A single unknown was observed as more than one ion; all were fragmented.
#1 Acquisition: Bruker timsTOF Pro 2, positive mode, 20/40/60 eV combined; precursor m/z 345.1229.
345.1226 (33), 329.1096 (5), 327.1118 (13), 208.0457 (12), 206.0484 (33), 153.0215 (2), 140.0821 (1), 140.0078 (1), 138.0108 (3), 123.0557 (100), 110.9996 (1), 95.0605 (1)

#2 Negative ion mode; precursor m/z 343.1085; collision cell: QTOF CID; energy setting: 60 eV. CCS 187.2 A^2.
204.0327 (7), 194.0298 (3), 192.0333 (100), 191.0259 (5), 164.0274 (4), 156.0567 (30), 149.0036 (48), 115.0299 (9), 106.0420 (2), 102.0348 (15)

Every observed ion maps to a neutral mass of 344.1156 from 345.1229 as [M+H]+; 344.1158 from 343.1085 as [M-H]-.
What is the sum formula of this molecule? C16H17ClN6O
Main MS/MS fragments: from the [M+H]+ precursor, 327.1118 C16H16ClN6+, 206.0484 C10H9ClN3+, 123.0557 C6H7N2O+
Top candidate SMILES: Cc1cn(C)nc1C(=O)NCCc1nc(-c2ccc(Cl)cc2)n[nH]1
